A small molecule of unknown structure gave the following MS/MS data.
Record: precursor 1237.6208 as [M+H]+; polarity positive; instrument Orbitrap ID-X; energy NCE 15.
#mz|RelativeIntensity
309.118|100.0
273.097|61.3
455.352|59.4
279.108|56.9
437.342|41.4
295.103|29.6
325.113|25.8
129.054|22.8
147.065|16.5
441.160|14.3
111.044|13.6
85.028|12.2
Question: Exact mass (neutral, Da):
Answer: 1236.6139
Question: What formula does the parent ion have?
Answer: C59H97O27+
Question: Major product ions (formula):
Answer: 325.113 C12H21O10+, 309.118 C12H21O9+, 295.103 C11H19O9+, 279.108 C11H19O8+, 273.097 C12H17O7+
Question: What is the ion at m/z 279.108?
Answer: C11H19O8+
Question: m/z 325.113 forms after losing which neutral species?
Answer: C47H76O17
Question: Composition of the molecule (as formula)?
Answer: C59H96O27
Question: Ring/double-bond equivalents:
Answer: 12
Question: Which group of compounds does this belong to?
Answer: Lipids and lipid-like molecules > Prenol lipids
Question: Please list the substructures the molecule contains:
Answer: ester; alcohol; glycoside
Question: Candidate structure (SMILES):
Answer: CC1OC(OC2C(OC3CCC4(C)C(CCC5(C)C4CC=C4C6CC(C)(C)CCC6(C(=O)OC6OC(COC7OC(CO)C(O)C(O)C7O)C(O)C(O)C6O)CCC45C)C3(C)CO)OCC(O)C2O)C(O)C(OC2OC(CO)C(O)C(O)C2O)C1O
Question: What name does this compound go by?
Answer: Macranthoidin A
Question: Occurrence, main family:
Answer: Caprifoliaceae
